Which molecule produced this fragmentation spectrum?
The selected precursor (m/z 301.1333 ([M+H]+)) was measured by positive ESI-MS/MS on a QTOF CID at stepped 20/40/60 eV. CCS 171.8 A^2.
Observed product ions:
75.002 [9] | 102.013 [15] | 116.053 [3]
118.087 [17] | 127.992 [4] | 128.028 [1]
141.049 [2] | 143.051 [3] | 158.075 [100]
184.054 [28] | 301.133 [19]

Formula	C12H20N4O3S
Smiles	CC(C)(C)c1nnc(NC(=O)NC2(CO)CCOC2)s1
